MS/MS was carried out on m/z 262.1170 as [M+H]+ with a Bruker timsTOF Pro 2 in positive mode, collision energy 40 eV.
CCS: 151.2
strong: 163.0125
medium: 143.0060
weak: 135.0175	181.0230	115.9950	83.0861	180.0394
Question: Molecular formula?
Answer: C11H14F3N3O
Question: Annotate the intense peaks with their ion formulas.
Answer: 181.0230 C8H3F2N2O+, 163.0125 C5H2F3N2O+, 143.0060 C5HF2N2O+, 135.0175 C4H2F3N2+
Question: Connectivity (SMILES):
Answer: CC1(C)CCC1NC(=O)c1nc[nH]c1C(F)(F)F
